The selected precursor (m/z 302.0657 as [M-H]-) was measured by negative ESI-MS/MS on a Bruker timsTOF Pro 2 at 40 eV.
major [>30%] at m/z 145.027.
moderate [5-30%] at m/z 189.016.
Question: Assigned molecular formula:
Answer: C13H12F3NO4
Question: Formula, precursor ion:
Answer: C13H11F3NO4-
Question: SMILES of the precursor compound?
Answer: O=C(O)C1COCCN1C(=O)c1cccc(C(F)(F)F)c1
